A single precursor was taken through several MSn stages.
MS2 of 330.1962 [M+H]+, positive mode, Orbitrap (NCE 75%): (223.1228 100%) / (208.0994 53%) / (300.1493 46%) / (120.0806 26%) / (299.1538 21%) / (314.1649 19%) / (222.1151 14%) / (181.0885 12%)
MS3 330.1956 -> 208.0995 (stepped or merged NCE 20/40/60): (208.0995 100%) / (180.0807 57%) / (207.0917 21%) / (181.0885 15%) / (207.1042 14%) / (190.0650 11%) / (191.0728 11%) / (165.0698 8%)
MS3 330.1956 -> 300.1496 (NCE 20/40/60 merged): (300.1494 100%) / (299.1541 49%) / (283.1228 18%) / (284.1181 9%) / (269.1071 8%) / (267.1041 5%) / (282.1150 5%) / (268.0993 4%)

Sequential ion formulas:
C22H24N3+ -(C8H12N)-> C14H12N2+
C22H24N3+ -(C2H6)-> C20H18N3+
FORMULA	C22H23N3
NAME	new fuchsin free base
SMILES	Cc1cc(C(=C2C=CC(=N)C(C)=C2)c2ccc(N)c(C)c2)ccc1N
